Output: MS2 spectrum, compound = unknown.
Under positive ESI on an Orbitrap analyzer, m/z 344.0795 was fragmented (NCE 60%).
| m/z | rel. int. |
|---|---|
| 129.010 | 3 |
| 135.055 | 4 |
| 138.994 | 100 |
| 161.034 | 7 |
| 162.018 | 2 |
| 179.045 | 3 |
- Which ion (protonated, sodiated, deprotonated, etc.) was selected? [M+H]+
- Determine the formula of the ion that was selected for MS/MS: C17H15ClN3O3+
- Suggest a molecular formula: C17H14ClN3O3
- Report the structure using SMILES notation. CCOC(=O)c1cnn2ccc(NC(=O)c3ccccc3Cl)cc12
